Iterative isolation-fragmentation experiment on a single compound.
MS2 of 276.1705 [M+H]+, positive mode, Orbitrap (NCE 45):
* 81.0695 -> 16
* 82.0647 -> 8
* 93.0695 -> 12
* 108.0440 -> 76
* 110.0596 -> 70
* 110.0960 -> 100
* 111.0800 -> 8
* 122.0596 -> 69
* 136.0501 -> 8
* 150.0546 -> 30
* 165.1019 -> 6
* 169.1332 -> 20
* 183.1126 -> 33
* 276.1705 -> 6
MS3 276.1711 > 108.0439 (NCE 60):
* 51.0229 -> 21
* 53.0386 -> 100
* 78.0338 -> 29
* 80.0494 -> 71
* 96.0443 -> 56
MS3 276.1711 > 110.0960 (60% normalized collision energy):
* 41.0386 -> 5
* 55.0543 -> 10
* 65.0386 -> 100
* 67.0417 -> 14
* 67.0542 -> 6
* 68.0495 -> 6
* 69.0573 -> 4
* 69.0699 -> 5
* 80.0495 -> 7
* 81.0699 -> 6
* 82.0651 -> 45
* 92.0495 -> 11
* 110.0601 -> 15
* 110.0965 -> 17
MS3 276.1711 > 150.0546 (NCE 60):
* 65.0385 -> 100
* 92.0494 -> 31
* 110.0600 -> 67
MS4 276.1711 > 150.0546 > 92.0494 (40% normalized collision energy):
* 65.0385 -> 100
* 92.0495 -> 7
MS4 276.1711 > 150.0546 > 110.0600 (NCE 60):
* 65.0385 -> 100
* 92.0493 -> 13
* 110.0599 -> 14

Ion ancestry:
C15H22N3O2+ -(C9H16N2O)-> C6H6NO+
C15H22N3O2+ -(C8H10N2O2)-> C7H12N+
C15H22N3O2+ -(C7H14N2)-> C8H8NO2+ -(C2H2O2)-> C6H6N+
C15H22N3O2+ -(C7H14N2)-> C8H8NO2+ -(C2O)-> C6H8NO+
FORMULA	C15H21N3O2
SMILES	O=C(COCc1ccccn1)NC12CCCC1NCC2
